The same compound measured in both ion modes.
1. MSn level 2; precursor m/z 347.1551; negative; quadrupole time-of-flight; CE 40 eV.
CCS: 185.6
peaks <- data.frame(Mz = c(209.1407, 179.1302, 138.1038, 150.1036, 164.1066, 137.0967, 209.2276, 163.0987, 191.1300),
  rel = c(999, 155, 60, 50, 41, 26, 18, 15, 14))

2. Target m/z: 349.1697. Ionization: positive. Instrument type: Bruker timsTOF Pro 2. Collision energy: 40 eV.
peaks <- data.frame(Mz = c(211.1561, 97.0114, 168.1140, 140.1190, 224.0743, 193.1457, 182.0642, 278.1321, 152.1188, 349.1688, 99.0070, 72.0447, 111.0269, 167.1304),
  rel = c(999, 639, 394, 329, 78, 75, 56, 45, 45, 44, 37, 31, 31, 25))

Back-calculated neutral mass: 348.1624 from 347.1551 as [M-H]-, 348.1624 from 349.1697 as [M+H]+.
Molecular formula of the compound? C17H24N4O2S
Major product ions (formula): from the [M+H]+ precursor, 224.0743 C11H14NO2S+, 211.1561 C10H19N4O+, 168.1140 C8H14N3O+, 140.1190 C7H14N3+, 97.0114 C5H5S+
In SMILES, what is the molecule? C(C)(C)(C)c1n[nH]c(C2CN(C(=O)CCc3cccs3)CCO2)n1
